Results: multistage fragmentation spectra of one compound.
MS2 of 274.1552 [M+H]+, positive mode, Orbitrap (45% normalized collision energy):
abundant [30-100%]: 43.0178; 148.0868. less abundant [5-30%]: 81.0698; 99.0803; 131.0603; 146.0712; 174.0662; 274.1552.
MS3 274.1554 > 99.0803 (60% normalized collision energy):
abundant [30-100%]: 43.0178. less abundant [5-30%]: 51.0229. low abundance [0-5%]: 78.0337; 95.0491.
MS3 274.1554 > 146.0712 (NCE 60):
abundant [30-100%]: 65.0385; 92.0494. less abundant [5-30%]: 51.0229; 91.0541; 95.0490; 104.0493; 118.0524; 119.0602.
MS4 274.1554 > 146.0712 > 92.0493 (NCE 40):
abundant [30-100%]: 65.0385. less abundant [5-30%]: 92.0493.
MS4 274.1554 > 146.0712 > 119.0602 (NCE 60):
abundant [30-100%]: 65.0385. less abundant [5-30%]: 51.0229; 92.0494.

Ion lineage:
C15H20N3O2+ -(C9H9N3O)-> C6H11O+
C15H20N3O2+ -(C7H12O2)-> C8H8N3+ -(C2H2N2)-> C6H6N+
C15H20N3O2+ -(C7H12O2)-> C8H8N3+ -(CHN)-> C7H7N2+
formula	C15H19N3O2
smiles	Cc1cc(NC(=O)C2OC(C)CC2C)cc2[nH]ncc12
